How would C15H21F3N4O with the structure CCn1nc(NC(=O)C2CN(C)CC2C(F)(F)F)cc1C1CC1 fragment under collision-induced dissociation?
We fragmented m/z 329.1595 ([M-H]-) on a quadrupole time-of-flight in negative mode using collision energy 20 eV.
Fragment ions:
mass | 107.061 | 133.041 | 212.119 | 218.110 | 241.145 | 246.105 | 253.110 | 254.116 | 261.151 | 269.140 | 289.147 | 309.153 | 329.160
INTENSITY | 3 | 3 | 3 | 20 | 9 | 13 | 3 | 8 | 11 | 94 | 100 | 49 | 98
